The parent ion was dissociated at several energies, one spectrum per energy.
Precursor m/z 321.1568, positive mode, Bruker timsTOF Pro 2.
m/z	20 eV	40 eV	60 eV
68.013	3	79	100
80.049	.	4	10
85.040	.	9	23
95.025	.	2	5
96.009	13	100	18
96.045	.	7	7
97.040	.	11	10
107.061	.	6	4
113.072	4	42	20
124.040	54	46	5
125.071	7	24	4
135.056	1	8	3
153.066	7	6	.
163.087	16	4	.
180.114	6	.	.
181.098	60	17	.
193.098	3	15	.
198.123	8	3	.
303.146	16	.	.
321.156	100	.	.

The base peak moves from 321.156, C15H21N4O4+, at the lowest energy to 68.013, C3H2NO+, at the highest.
ADDUCT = [M+H]+
FRAGMENTS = 303.146 C15H19N4O3+; 193.098 C10H13N2O2+; 181.098 C9H13N2O2+; 163.087 C9H11N2O+; 125.071 C6H9N2O+; 124.040 C6H6NO2+; 113.072 C5H9N2O+; 97.040 C4H5N2O+
FORMULA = C15H20N4O4
SMILES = CCc1nocc1C(=O)NC1COCC1Oc1cnn(CC)c1
NAME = 3-ethyl-N-[(3S,4S)-4-[(1-ethyl-1H-pyrazol-4-yl)oxy]oxolan-3-yl]-1,2-oxazole-4-carboxamide
